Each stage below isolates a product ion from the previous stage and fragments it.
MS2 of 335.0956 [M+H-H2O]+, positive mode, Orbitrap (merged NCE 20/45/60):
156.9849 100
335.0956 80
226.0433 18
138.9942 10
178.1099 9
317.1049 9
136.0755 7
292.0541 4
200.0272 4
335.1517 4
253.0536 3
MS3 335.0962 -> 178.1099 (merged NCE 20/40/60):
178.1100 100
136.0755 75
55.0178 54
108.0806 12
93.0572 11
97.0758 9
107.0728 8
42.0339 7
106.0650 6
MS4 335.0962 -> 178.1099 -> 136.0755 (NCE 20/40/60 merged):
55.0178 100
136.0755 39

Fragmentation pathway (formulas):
C17H17ClFN2O2+ -(C7H3ClFO)-> C10H14N2O+ -(C2H4N)-> C8H10NO+
Q: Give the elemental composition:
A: C17H18ClFN2O3
Q: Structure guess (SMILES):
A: O=C(c1c(F)cccc1Cl)N1CCN(CC(O)c2ccco2)CC1
